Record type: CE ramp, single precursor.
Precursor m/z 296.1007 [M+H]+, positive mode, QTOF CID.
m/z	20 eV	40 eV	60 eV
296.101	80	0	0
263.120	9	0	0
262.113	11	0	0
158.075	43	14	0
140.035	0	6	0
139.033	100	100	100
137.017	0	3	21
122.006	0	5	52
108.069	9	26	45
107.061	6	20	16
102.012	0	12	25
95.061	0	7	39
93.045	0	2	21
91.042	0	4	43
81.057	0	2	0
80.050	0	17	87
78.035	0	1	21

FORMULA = C12H17N5S2
SMILES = c1(N)cccc(CSc2nnc(NCC(C)C)s2)n1
